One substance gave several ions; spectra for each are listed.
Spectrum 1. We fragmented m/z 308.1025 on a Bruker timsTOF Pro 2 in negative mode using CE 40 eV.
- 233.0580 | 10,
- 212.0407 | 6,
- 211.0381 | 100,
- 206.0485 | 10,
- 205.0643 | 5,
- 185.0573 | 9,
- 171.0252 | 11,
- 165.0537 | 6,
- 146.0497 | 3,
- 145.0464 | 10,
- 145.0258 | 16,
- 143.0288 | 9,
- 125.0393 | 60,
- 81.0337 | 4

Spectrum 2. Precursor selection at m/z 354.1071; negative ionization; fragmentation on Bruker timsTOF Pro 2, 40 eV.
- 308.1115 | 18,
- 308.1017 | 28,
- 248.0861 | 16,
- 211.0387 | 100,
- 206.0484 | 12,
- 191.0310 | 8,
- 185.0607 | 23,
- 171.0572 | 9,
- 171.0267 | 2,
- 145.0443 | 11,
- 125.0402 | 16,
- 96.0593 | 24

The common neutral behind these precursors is 309.1098 from 308.1025 as [M-H]-; 309.1089 from 354.1071 as [M+HCOO]-.
1. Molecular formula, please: C15H14F3N3O
2. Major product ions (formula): from the [M+HCOO]- precursor, 308.1017 C15H13F3N3O-; 211.0387 C11H6F3O-; 206.0484 C13H6N2O-; 191.0310 C11H5F2O-; 125.0402 C10H5-
3. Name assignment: N-(1-methyl-1H-pyrazol-4-yl)-2-[2-(trifluoromethyl)phenyl]cyclopropane-1-carboxamide
4. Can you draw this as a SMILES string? c1(NC(=O)C2CC2c2ccccc2C(F)(F)F)cnn(C)c1
